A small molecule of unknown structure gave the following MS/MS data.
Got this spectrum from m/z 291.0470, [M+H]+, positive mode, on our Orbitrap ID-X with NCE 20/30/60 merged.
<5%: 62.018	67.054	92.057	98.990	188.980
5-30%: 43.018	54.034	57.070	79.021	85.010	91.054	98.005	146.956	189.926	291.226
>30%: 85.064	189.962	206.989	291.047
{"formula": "C10H14N2O4S2", "smiles": "N(C(=O)c1csc(S(N)(=O)=O)c1)C1(C)CCOC1"}
